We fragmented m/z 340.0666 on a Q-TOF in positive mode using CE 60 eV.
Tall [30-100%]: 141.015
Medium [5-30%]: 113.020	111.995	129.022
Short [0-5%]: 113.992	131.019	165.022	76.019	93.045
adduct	[M+H]+
candidate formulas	C12H15F2NO6S (+1.5 ppm), C15H12ClF2N3O2 (+2.1 ppm), C8H20ClFN3O4PS (+2.5 ppm), C18H8F3N3O (-7.7 ppm), C16H15F2NOS2 (+8.9 ppm); 95 CHNOPSFCl formulas within 10 ppm
formula	C15H12ClF2N3O2
fragments	141.015 C7H3F2O+, 129.022 C5H6ClN2+, 113.020 C6H3F2+
name	N-(5-chloropyridin-2-yl)-3-[(2,4-difluorophenyl)formamido]propanamide
smiles	O=C(CCNC(=O)c1ccc(F)cc1F)Nc1ccc(Cl)cn1
